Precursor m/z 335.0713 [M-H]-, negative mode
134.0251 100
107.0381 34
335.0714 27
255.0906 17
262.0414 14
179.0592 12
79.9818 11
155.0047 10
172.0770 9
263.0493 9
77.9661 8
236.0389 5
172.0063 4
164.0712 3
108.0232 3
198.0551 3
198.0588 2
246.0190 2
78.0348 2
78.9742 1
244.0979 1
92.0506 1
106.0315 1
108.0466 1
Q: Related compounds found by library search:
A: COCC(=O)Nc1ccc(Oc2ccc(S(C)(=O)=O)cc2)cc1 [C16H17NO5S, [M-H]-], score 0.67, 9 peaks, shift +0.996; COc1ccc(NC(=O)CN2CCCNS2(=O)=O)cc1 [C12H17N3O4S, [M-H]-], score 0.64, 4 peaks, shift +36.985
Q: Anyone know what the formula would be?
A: C15H16N2O5S
Q: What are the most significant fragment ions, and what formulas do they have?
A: 262.0414 C12H10N2O3S-; 255.0906 C15H13NO3-; 134.0251 C7H4NO2-; 107.0381 C6H5NO-; 79.9818 H2NO2S-
Q: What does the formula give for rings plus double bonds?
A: 9
Q: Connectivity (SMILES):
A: COCC(=O)Nc1ccc(Oc2ccc(S(N)(=O)=O)cc2)cc1
Q: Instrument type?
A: Bruker timsTOF Pro 2
Q: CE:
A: 40 eV
Q: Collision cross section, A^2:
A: 193.9
